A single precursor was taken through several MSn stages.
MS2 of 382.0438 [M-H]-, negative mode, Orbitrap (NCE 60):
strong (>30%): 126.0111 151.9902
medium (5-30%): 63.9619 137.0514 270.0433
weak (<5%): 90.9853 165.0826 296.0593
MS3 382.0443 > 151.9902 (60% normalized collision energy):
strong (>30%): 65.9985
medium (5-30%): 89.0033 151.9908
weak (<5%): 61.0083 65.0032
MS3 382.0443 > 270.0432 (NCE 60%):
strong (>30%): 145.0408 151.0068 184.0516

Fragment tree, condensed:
C16H14ClFN3O3S- -(C9H11FN2O2S)-> C7H3ClNO-
C16H14ClFN3O3S- -(C2H5FO2S)-> C14H9ClN3O-
Q: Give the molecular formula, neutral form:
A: C16H15ClFN3O3S
Q: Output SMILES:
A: O=C(Cc1ccc(Cl)cn1)Nc1cc(N2CCCS2(=O)=O)ccc1F
